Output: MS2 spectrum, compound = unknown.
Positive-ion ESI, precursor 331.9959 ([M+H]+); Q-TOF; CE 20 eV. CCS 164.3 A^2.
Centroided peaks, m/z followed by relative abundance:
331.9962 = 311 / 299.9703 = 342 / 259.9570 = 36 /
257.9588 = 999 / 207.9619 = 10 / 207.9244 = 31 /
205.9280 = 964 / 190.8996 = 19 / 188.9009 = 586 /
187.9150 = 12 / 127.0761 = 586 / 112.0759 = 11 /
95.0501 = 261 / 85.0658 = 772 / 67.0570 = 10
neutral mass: 330.9878
precursor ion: C12H15BrNO3S+
neutral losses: C3H6O2 (C3H6O2 (methyl acetate or propionic acid)) to 257.9588
formula: C12H14BrNO3S
smiles: COC(=O)CC(NC(=O)c1ccc(Br)s1)C1CC1
